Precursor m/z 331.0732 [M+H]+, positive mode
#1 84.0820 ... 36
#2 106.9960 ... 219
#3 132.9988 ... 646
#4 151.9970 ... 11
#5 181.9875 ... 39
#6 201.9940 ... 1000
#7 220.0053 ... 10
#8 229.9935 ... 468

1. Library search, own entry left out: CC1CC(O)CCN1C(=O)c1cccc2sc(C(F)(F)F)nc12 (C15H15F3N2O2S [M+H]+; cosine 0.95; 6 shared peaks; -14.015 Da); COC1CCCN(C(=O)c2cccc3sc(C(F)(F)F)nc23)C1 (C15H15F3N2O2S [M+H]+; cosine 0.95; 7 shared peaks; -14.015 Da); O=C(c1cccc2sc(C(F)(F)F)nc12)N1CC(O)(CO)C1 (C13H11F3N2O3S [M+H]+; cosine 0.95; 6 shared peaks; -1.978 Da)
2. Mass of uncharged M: 330.0650
3. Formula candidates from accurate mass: C14H13F3N2O2S (+2.8 ppm), C10H13F3N2O7 (-4.7 ppm), C13H21ClF2OS2 (-9.4 ppm); 99 CHNOPSFCl formulas within 10 ppm
4. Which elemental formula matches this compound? C14H13F3N2O2S
5. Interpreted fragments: 201.9940 C8H3F3NS+; 181.9875 C8H2F2NS+; 84.0820 C5H10N+
6. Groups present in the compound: amide, alcohol, benzene ring, pyrrolidine, thiazole, trifluoromethyl
7. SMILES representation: O=C(c1cccc2sc(C(F)(F)F)nc12)N1CCCC1CO
8. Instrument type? Bruker timsTOF Pro 2
9. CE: 60 eV
10. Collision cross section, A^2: 167.0
